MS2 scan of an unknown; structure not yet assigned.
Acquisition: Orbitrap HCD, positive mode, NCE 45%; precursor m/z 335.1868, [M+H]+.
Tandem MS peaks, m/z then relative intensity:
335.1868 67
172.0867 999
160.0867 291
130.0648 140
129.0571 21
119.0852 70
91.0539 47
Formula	C20H22N4O
Smiles	CCC(C(=O)NCc1cc(-c2ccccn2)nn1C)c1ccccc1
